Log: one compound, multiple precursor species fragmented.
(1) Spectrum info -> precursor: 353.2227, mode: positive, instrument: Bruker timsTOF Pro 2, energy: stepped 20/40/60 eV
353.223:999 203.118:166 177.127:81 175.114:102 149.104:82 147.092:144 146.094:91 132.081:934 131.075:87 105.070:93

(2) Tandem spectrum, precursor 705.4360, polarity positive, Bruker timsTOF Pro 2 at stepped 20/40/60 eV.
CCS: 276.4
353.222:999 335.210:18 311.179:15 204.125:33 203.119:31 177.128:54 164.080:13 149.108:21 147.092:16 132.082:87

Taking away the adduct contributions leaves 352.2154 from 353.2227 as [M+H]+, 352.2144 from 705.4360 as [2M+H]+.
FORMULA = C22H28N2O2
FRAGMENTS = from the [2M+H]+ precursor, 353.222 C22H29N2O2+, 203.119 C12H15N2O+, 177.128 C12H17O+, 132.082 C9H10N+
SMILES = Cc1ccc(C(C)C)c(OC(C)C(=O)Nc2cccc3c2CNCC3)c1
